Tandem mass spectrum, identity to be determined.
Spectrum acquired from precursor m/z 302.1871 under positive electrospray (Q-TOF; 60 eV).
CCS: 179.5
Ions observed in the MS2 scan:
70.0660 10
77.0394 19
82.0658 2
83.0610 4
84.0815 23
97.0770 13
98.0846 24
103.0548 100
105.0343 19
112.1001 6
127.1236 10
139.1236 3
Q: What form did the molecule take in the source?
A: [M+H]+
Q: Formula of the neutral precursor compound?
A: C17H23N3O2
Q: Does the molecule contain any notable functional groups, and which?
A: alcohol; tertiary amine; benzene ring; piperazine
Q: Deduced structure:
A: OCCCN1CCN(Cc2nc(-c3ccccc3)co2)CC1
